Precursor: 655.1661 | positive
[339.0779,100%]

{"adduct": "[2M+Na]+", "formula": "C16H16N2O3S", "precursor_ion": "C32H32N4NaO6S2+", "instrument": "Bruker timsTOF Pro 2", "collision_energy": "20 eV", "ccs": "256.8"}
